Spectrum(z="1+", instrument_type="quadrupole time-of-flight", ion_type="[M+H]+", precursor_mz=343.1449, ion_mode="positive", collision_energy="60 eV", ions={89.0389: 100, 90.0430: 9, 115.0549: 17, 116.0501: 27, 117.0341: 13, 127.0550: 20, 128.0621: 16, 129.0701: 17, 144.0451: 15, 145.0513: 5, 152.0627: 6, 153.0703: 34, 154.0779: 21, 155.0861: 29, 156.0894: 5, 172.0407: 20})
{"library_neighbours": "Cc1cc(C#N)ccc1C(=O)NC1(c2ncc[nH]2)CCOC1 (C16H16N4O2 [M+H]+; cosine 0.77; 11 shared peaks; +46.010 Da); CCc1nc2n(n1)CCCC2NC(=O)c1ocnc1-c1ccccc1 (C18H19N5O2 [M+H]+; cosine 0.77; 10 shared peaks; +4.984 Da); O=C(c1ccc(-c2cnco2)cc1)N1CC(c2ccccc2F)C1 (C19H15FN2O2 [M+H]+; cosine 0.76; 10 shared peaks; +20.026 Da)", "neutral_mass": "342.1368", "candidate_formulas": "C16H23ClF4O (+0.8 ppm), C22H18N2O2 (+2.3 ppm), C15H23FN4S2 (+8.2 ppm); 66 CHNOPSFCl formulas within 10 ppm", "formula": "C22H18N2O2", "smiles": "O=C(NCCc1cccc2ccccc12)c1ccc(-c2cnco2)cc1"}
